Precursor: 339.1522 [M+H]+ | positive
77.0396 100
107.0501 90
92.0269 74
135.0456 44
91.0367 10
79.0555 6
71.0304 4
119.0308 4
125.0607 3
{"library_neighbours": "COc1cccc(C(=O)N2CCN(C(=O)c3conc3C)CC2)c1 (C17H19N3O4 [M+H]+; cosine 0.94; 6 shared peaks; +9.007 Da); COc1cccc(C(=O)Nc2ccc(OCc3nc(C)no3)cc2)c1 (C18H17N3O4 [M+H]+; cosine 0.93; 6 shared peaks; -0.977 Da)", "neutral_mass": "338.1442", "candidate_formulas": "C14H21F3N2O4 (-1.2 ppm), C17H20F2N2O3 (+2.1 ppm), C12H18F4N6O (-8.6 ppm); 52 CHNOPSFCl formulas within 10 ppm", "formula": "C17H20F2N2O3", "groups": "amide; methoxy; benzene ring; piperazine", "smiles": "FC(F)C1(C(=O)N2CCN(C(=O)c3cccc(OC)c3)CC2)CC1", "instrument": "Bruker timsTOF Pro 2", "collision_energy": "60 eV", "ccs": "179.6"}
